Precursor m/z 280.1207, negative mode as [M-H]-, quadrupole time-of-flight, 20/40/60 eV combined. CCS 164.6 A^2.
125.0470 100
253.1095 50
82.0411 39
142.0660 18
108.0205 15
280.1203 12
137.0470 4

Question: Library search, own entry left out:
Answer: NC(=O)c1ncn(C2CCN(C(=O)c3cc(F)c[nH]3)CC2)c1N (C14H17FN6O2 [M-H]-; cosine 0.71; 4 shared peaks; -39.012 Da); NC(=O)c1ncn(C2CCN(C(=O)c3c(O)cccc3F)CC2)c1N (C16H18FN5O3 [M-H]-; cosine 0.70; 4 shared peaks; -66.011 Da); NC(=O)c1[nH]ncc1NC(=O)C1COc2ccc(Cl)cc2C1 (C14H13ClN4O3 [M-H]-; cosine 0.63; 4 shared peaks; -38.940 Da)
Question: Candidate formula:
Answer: C15H15N5O
Question: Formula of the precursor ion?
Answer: C15H14N5O-
Question: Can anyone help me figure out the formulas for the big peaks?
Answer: 253.1095 C14H13N4O-, 142.0660 C10H8N-, 137.0470 C5H5N4O-, 125.0470 C4H5N4O-, 108.0205 C4H2N3O-, 82.0411 C3H4N3-
Question: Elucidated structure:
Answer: N#CC1CN(C(=O)Cc2nc[nH]n2)CC1c1ccccc1
Question: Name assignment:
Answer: (3S,4R)-4-phenyl-1-[2-(1H-1,2,4-triazol-3-yl)acetyl]pyrrolidine-3-carbonitrile
